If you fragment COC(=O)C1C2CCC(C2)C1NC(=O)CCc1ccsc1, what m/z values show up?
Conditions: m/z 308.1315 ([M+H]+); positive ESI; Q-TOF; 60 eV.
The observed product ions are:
65.039 (17)(C5H5+) 67.055 (8)(C5H7+) 72.045 (17)(C3H6NO+) 77.039 (27)(C6H5+) 87.045 (7)(C4H7O2+) 91.055 (16)(C7H7+) 93.034 (78)(C6H5O+) 93.070 (16)(C7H9+) 94.066 (4)(C6H8N+) 96.045 (11)(C5H6NO+) 97.011 (100)(C5H5S+) 99.006 (5) 110.060 (17)(C6H8NO+) 110.097 (6)(C7H12N+) 111.027 (31)(C6H7S+) 121.065 (28)(C8H9O+) 138.092 (7)(C8H12NO+)
